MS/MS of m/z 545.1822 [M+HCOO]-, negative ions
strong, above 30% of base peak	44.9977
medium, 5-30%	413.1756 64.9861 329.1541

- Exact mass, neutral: 500.1844
- Based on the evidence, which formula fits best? C25H31F3O5S
- What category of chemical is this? Steroid esters
- Key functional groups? ester, ketone, alcohol, thioether, steroid-type tetracycle
- Structure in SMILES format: CC1CC2C3CC(F)C4=CC(=O)C=CC4(C)C3(F)C(O)CC2(C)C1(OC(=O)CC)C(=O)SCF
- Compound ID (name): Fluticasone propionate
- Instrument: Orbitrap ID-X
- CE: NCE 30
